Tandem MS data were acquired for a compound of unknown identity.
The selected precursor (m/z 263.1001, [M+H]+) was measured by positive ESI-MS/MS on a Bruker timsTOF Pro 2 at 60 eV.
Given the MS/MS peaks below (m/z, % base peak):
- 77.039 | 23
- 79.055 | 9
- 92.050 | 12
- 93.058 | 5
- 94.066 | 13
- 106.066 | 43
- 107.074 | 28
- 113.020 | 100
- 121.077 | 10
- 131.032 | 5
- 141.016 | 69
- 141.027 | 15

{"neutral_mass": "262.0918", "precursor_ion": "C14H13F2N2O+", "fragments": "141.016 C7H3F2O+; 113.020 C6H3F2+; 93.058 C6H7N+", "formula": "C14H12F2N2O", "groups": "amide, benzene ring, pyridine, aryl fluoride", "smiles": "Cc1ccc(CNC(=O)c2ccc(F)cc2F)cn1"}
